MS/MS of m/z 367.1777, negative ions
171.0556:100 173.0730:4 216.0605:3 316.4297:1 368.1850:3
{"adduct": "[M-H]-", "candidate_formulas": "C20H24N4O3 (+0.4 ppm), C13H21FN10O2 (+4.6 ppm), C8H21F5N10O (+8.1 ppm), C18H34Cl2O3 (-9.6 ppm); 57 CHNOPSFCl formulas within 10 ppm", "formula": "C20H24N4O3", "fragments": "173.0730 C10H9N2O-; 171.0556 C10H7N2O-", "smiles": "CC1(C)CCC(NC(=O)c2ccc(=O)n(-c3ccccc3)n2)(C(N)=O)CC1", "instrument": "Bruker timsTOF Pro 2", "collision_energy": "40 eV", "ccs": "196.6"}
